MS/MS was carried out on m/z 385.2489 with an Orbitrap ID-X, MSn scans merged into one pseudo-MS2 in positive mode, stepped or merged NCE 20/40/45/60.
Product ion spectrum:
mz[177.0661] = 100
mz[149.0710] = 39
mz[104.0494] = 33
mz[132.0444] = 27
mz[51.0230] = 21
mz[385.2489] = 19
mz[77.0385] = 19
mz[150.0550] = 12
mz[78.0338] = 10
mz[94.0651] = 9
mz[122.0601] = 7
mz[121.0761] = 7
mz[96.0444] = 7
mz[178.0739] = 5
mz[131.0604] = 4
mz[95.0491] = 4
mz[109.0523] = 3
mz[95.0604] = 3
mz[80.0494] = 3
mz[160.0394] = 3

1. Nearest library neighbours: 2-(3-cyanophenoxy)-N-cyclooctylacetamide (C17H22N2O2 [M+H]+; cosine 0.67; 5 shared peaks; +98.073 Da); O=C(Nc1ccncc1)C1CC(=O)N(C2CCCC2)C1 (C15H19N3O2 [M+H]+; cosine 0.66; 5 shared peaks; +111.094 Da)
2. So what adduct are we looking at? [M+H]+
3. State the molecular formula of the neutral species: C23H32N2O3
4. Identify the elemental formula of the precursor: C23H33N2O3+
5. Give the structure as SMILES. CC1CCC2C(C)(C)C(O)CCC2(C)C12Cc1c(O)cc3c(c1O2)C(N)=NC3
